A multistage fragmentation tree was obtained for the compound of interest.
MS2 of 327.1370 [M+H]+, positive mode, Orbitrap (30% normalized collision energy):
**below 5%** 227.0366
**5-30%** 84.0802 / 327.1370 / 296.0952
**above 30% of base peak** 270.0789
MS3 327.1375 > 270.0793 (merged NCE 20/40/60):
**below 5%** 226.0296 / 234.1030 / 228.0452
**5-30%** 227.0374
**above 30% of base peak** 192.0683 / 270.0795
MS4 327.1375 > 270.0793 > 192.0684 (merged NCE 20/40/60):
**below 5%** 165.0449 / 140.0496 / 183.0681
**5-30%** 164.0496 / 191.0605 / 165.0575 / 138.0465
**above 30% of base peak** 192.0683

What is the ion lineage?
C18H20ClN4+ -(C3H7N)-> C15H13ClN3+ -(C2H5ClN)-> C13H8N2+
- Elemental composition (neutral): C18H19ClN4
- Inferred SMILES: CN1CCN(C2=Nc3cc(Cl)ccc3Nc3ccccc32)CC1
- Identified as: clozapine
